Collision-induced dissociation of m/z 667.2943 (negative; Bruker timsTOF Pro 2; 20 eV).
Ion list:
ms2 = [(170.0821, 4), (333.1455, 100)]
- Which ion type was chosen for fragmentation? [2M-H]-
- So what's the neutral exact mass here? 334.1529
- Anyone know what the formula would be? C17H22N2O5
- Product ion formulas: 333.1455 C17H21N2O5-, 170.0821 C8H12NO3-
- Output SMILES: CC1Oc2ccccc2N(CCC(=O)NC(C(=O)O)C(C)C)C1=O
